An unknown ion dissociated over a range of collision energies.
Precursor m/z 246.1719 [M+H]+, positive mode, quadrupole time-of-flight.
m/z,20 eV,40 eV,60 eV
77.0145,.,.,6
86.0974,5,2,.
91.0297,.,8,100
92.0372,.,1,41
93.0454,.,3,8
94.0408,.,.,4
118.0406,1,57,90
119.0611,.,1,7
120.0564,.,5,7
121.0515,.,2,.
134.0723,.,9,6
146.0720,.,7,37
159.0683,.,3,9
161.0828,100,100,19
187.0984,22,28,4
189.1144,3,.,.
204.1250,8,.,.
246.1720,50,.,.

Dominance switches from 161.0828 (C8H9N4+) to 91.0297 (C5H3N2+) across the collision energy range.
formula: C13H19N5
smiles: Cc1nc(C#N)cc(N2CCN(C(C)C)CC2)n1
name: 2-methyl-6-[4-(propan-2-yl)piperazin-1-yl]pyrimidine-4-carbonitrile
